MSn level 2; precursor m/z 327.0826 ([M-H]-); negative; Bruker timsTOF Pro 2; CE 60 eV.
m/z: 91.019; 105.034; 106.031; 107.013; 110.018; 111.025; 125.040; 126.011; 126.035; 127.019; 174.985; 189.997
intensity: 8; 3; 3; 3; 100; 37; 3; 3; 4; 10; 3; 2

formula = C14H17FN2O4S
smiles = Cc1noc(C)c1CC(C)NS(=O)(=O)c1cc(O)cc(F)c1
